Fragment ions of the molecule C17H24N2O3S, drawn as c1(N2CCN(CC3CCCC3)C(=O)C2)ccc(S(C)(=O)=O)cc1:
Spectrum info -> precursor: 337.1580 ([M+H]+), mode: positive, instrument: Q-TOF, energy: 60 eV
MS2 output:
strong (>30%): 105.0574 [C7H7N+] 106.0656 [C7H8N+] 118.0654 [C8H8N+] 119.0732 [C8H9N+] 184.0431 [C8H10NO2S+]
medium (5-30%): 83.0857 [C6H11+] 91.0542 [C7H7+] 104.0499 [C7H6N+] 107.0494 [C7H7O+] 147.0922 [C9H11N2+] 182.0285 [C8H8NO2S+] 198.0592 [C9H12NO2S+]
Collision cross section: 189.7
